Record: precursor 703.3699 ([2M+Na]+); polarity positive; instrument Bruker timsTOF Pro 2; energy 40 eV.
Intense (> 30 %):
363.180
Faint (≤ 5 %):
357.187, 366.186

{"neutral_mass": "340.1899", "formula": "C19H24N4O2", "fragments": "363.180 C19H24N4NaO2+"}
